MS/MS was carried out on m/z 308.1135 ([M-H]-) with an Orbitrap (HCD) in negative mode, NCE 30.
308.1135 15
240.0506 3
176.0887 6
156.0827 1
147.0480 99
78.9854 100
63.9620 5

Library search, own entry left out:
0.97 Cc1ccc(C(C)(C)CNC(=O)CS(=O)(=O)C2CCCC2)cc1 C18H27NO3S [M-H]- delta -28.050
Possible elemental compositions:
C13H21F2NO3S (-0.8 ppm), C15H19NO6 (-1.5 ppm), C9H20N5O5P (+1.8 ppm), C14H14F3N5 (+2.1 ppm), C11H16ClN9 (-3.0 ppm); 12 CHNOPSFCl formulas within 5 ppm
Provide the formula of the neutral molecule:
C13H21F2NO3S
Best-matching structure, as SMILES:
O=S(=O)(CC(=O)NC1CCC(F)(F)CC1)C1CCCC1
